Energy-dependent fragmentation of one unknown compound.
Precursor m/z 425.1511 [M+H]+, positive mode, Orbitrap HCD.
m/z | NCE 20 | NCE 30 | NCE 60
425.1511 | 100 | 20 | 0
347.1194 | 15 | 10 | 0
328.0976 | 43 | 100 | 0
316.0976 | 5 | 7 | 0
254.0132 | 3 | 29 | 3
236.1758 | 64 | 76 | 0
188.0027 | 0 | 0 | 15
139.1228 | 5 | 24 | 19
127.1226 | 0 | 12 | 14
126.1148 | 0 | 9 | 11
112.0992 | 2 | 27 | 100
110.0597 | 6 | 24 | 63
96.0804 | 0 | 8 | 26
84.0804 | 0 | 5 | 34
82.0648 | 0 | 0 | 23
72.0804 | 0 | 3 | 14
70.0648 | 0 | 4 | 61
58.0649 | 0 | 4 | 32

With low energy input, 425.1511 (C20H27Cl2N4O2+) is the prominent product ion; with high energy input, 112.0992 (C6H12N2+) is.
Label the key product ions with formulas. 328.0976 C15H20Cl2N3O+; 254.0132 C12H10Cl2NO+; 236.1758 C13H22N3O+; 188.0027 C8H8Cl2N+; 139.1228 C8H15N2+; 127.1226 C7H15N2+; 126.1148 C7H14N2+; 112.0992 C6H12N2+. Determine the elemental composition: C20H26Cl2N4O2. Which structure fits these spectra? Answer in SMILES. Cc1nc(CN2CCCN(C(C)C(=O)Nc3cccc(Cl)c3Cl)CC2)oc1C.
